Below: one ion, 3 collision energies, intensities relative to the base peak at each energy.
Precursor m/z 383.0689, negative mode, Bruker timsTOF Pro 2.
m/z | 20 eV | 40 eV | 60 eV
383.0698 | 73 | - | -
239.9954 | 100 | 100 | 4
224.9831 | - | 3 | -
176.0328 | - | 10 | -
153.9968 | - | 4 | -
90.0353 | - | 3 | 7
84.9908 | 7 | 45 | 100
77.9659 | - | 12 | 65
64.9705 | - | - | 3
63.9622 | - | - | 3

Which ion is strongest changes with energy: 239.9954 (C7H5F3NO3S-) at the low end, 84.9908 (CF3O-) at the high end.
Which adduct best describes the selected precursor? [M-H]-. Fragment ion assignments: 239.9954 C7H5F3NO3S-; 84.9908 CF3O-; 77.9659 NO2S-. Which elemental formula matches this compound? C17H15F3N2O3S. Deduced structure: O=S(=O)(NCCc1c[nH]c2ccccc12)c1ccccc1OC(F)(F)F. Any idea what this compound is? N-[2-(1H-indol-3-yl)ethyl]-2-(trifluoromethoxy)benzene-1-sulfonamide.
